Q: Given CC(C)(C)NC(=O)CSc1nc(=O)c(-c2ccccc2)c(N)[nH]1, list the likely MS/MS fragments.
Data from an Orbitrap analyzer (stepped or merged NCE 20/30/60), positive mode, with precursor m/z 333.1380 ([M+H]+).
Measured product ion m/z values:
57.070 4 C4H9+
71.990 3 C2H2NS+
103.054 3
117.011 6
131.060 7
144.044 4
160.021 2
173.071 16 C10H9N2O+
203.027 49 C10H7N2OS+
215.027 8 C11H7N2OS+
232.054 19 C11H10N3OS+
260.048 100 C12H10N3O2S+
333.138 3 C16H21N4O2S+
